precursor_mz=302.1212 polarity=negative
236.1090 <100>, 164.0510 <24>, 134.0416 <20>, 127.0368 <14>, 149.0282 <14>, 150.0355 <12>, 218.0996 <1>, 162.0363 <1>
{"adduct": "[M+HCOO]-", "candidate_formulas": "C13H17F2NO2 (+1.0 ppm), C8H15N7O3 (-2.5 ppm), C7H19N3O7 (+2.7 ppm), C10H18F3NO3 (-3.4 ppm); 13 CHNOPSFCl formulas within 10 ppm", "formula": "C13H17F2NO2", "fragments": "236.1090 C13H15FNO2-; 150.0355 C8H5FNO-; 149.0282 C8H4FNO-; 134.0416 C8H5FN-; 127.0368 C7H5F2-", "smiles": "C(C)(C)C(O)CNC(=O)Cc1ccc(F)cc1F", "instrument": "Bruker timsTOF Pro 2", "collision_energy": "stepped 20/40/60 eV", "ccs": "167.2"}
